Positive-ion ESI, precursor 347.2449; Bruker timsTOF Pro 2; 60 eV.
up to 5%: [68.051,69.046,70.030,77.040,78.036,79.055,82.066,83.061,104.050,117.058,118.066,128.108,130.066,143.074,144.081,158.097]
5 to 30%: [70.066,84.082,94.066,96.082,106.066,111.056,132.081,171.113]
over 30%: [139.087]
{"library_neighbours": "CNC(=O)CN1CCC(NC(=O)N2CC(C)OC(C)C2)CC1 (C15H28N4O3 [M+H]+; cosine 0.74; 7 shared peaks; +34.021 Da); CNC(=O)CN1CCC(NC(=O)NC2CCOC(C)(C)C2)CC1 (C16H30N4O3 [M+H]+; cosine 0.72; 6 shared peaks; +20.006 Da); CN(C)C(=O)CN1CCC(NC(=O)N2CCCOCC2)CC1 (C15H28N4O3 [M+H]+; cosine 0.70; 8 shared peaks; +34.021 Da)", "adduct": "[M+H]+", "candidate_formulas": "C12H30N10S (+0.2 ppm), C19H30N4O2 (+2.2 ppm), C19H38OS2 (+3.5 ppm), C18H34O6 (+6.0 ppm), C19H35FO2S (+9.9 ppm); 18 CHNOPSFCl formulas within 10 ppm", "formula": "C19H30N4O2", "fragments": "171.113 C8H15N2O2+; 139.087 C7H11N2O+; 132.081 C9H10N+; 111.056 C5H7N2O+; 106.066 C7H8N+; 96.082 C6H10N+; 94.066 C6H8N+; 84.082 C5H10N+", "rdbe": "7", "smiles": "COCCN1CCC(NC(=O)N2CCCC(Nc3ccccc3)C2)C1"}
